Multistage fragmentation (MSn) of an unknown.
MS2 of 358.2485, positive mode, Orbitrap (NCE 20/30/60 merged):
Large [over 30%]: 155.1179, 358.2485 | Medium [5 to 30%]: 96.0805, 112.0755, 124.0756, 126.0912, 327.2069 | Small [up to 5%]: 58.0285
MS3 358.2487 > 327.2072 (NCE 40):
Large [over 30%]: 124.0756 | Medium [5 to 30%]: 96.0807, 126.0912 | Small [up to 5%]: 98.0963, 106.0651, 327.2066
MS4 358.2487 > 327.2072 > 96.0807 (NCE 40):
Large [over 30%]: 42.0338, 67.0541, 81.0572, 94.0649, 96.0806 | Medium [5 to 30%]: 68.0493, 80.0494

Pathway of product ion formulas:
C21H32N3O2+ -(CH5N)-> C20H27N2O2+ -(C14H17NO2)-> C6H10N+
{"adduct": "[M+H]+", "formula": "C21H31N3O2", "smiles": "CNC(=O)C1CCN(CC(=O)N2CCC(Cc3ccccc3)CC2)CC1"}
